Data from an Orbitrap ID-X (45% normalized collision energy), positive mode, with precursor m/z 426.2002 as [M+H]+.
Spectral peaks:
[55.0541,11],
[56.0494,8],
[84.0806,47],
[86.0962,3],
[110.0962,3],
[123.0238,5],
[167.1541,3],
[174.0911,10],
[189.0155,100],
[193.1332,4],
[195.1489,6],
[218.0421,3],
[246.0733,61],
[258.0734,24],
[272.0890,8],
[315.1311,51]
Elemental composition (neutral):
C21H26F3N3O3
Predicted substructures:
amide; lactam; tertiary amine; benzene ring; trifluoromethyl
Proper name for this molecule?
1-(CYCLOPROPYLMETHYL)-3-{4-[2-(TRIFLUOROMETHOXY)BENZOYL]-1,4-DIAZEPAN-1-YL}PYRROLIDIN-2-ONE
Output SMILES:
O=C(c1ccccc1OC(F)(F)F)N1CCCN(C2CCN(CC3CC3)C2=O)CC1
